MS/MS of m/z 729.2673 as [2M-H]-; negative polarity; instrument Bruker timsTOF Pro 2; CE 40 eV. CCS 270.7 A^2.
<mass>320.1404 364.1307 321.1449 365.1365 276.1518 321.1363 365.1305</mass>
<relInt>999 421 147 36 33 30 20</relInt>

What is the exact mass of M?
365.1376
Anyone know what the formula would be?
C20H19N3O4
What's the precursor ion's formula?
C40H37N6O8-
Main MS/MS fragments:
364.1307 C20H18N3O4-, 320.1404 C19H18N3O2-, 276.1518 C18H18N3-
SMILES:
COC(=O)c1ccc(C=Cc2cc(C(=O)O)c3cnn(C(C)C)c3n2)cc1
